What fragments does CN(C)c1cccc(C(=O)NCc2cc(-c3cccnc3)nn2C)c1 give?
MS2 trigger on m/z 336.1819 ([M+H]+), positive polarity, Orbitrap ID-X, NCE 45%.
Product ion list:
**High (over 30%)** 172.0868 [C10H10N3+]
**Mid (5 to 30%)** 148.0756 [C9H10NO+] 160.0868 [C9H10N3+] 336.1817 [C19H22N5O+]
**Low (up to 5%)** 120.0806 [C8H10N+]
